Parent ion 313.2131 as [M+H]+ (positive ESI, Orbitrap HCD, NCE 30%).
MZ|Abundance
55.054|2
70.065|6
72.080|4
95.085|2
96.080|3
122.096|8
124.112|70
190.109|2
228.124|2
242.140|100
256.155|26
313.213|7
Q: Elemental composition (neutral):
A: C17H24N6
Q: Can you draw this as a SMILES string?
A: Cc1cc(C)n(-c2ccc(NC3CCN(C4CC4)CC3)nn2)n1
